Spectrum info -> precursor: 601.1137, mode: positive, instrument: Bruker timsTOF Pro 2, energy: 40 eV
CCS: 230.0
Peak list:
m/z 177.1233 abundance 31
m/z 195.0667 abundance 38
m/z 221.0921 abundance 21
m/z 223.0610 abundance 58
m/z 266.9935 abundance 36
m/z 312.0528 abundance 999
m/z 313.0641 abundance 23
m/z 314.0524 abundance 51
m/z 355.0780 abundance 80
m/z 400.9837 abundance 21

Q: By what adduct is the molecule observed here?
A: [2M+Na]+
Q: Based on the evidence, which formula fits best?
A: C11H15NO6S
Q: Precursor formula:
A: C22H30N2NaO12S2+
Q: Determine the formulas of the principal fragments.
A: 266.9935 C9H8NaO6S+
Q: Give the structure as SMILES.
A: O=S(=O)(c1ccco1)N1CCCC1(COC)C(=O)O
Q: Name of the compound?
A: 1-(furan-2-sulfonyl)-2-(methoxymethyl)pyrrolidine-2-carboxylic acid
